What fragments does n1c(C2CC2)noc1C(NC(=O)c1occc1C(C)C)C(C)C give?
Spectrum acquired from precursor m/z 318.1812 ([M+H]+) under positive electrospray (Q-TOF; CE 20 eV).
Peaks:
137.0604 100 C8H9O2+
165.1030 8 C9H13N2O+
208.1340 53 C12H18NO2+
318.1815 24 C17H24N3O3+
Ion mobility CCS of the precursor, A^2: 177.6
